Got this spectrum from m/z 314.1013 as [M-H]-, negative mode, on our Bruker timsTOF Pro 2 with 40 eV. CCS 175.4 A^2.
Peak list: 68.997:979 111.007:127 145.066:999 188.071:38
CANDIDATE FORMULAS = C15H16F3NO3 (+1.1 ppm), C7H19Cl2N9O (-1.2 ppm), C12H26ClNO2S2 (-2.5 ppm), C9H17F3N5O2P (+4.4 ppm), C10H17N7O3S (-8.8 ppm); 48 CHNOPSFCl formulas within 10 ppm
FORMULA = C15H16F3NO3
PRECURSOR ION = C15H15F3NO3-
FRAGMENTS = 188.071 C11H10NO2-, 145.066 C10H9O-, 111.007 C3H2F3O-, 68.997 CF3-
SMILES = Cc1cc2cc(C(=O)NCCC(O)C(F)(F)F)oc2cc1C
